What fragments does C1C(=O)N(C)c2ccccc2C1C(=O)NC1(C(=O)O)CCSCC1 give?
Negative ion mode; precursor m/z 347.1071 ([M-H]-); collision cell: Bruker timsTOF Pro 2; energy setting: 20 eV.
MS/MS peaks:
strong (>30%): 160.0436 [C6H10NO2S-] 301.0795 [C16H15NO3S-] 347.1066 [C17H19N2O4S-]
medium (5-30%): 303.1167 [C16H19N2O2S-]
weak (<5%): 79.9805 160.0767 [C10H10NO-]
